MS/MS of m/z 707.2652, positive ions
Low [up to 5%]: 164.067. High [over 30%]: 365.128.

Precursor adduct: [2M+Na]+
Predicted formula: C16H20F2N2O4
Which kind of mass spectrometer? Bruker timsTOF Pro 2
Which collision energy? stepped 20/40/60 eV
CCS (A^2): 243.3
